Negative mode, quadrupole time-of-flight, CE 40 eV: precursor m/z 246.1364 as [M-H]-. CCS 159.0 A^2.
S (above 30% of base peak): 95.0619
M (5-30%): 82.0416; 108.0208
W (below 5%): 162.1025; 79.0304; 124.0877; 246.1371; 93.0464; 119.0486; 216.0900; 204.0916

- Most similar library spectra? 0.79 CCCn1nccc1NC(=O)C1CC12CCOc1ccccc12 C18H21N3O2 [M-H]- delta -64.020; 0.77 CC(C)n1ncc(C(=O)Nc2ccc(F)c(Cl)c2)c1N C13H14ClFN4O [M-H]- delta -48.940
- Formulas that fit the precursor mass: C12H17N5O (+1.5 ppm), C12H25NS2 (+3.4 ppm), C10H22N3O2P (-5.2 ppm); 7 CHNOPSFCl formulas within 10 ppm
- Based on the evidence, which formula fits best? C12H17N5O
- What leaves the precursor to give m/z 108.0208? C8H14N2
- Calculate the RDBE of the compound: 7
- Any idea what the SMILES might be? CCCn1nccc1NC(=O)c1n[nH]c(C)c1C
- What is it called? 4,5-dimethyl-N-(1-propyl-1H-pyrazol-5-yl)-1H-pyrazole-3-carboxamide
